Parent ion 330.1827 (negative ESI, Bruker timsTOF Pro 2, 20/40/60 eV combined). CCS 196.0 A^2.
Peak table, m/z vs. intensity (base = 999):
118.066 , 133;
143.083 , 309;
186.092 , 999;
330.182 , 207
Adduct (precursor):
[M-H]-
Candidate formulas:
C9H27FN7O3P (+0.8 ppm), C18H25N3O3 (+1.2 ppm), C16H30NO4P (-3.8 ppm); 24 CHNOPSFCl formulas within 10 ppm
Formula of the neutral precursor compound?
C18H25N3O3
Annotated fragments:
186.092 C12H12NO-, 143.083 C6H11N2O2-, 118.066 C8H8N-
Please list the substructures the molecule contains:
amide, urea, benzene ring, morpholine
Structure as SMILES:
CC(NC(=O)N1CCOCC1C)c1ccc(NC(=O)C2CC2)cc1
State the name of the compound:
N-[1-(4-cyclopropaneamidophenyl)ethyl]-3-methylmorpholine-4-carboxamide
